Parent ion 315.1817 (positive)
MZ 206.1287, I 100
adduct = [M+H]+
formula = C17H22N4O2
fragments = 206.1287 C11H16N3O+
groups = pyridine, piperidine, pyrimidine
smiles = Cc1cccnc1OCC1CCN(c2cc(=O)n(C)cn2)CC1
instrument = Orbitrap ID-X
collision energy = NCE 20
